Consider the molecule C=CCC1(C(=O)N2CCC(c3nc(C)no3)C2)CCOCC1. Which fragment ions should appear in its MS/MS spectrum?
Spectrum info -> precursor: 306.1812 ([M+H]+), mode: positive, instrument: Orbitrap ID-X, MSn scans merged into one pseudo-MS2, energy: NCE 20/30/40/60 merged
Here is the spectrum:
mz,intensity,formula
43.018,4,C2H3O+
53.038,2,C4H5+
55.054,15,C4H7+
65.038,6,C5H5+
67.054,12,C5H7+
79.054,40,C6H7+
81.070,90,C6H9+
83.049,7,C5H7O+
91.054,9,C7H7+
95.049,3,C6H7O+
95.085,9,C7H11+
97.101,4,C7H13+
105.070,4,C8H9+
107.086,17,C8H11+
109.065,2,C7H9O+
125.096,100,C8H13O+
128.107,3,C7H14NO+
163.076,5,C10H11O2+
306.182,9,C16H24N3O3+
